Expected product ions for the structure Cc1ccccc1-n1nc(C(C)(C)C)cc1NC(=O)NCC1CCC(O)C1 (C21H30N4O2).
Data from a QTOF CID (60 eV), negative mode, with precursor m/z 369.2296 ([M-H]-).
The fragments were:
106.067,100 154.053,19 228.148,17 65.014,15 211.123,15 123.095,11 228.157,9 211.129,9 131.061,9 212.122,6 155.052,5 116.050,4 64.008,4 138.102,3 67.032,3 110.040,3 117.053,2 128.049,2
